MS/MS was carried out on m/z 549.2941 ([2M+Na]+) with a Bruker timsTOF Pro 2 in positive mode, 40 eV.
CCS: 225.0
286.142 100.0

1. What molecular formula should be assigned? C15H21NO3
2. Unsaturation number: 6
